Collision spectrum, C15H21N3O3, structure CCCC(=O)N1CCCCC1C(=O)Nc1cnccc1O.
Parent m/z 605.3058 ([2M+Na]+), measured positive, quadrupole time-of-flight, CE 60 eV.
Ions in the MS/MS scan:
data = {84.083: 2, 143.023: 11, 203.082: 2, 296.137: 36, 314.148: 100}
CCS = 245.5
